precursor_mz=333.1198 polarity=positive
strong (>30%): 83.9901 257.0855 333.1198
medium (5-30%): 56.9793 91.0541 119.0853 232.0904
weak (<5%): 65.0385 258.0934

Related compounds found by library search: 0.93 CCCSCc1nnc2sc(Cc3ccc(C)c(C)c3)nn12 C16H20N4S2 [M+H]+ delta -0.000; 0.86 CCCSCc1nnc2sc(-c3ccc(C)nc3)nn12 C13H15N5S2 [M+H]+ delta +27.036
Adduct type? [M+H]+
Composition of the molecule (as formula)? C16H20N4S2
Fragment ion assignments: 257.0855 C13H13N4S+; 91.0541 C7H7+; 56.9793 C2HS+
Are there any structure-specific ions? 91.0541 = benzyl/tropylium
Rings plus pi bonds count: 9
Assigned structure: CCCSCc1nnc2sc(C(CC)c3ccccc3)nn12
Which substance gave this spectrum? 6-(1-phenylpropyl)-3-[(propylsulfanyl)methyl][1,2,4]triazolo[3,4-b][1,3,4]thiadiazole
Which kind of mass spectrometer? Orbitrap ID-X, MSn scans merged into one pseudo-MS2
Energy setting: NCE 20/30/40/60 merged
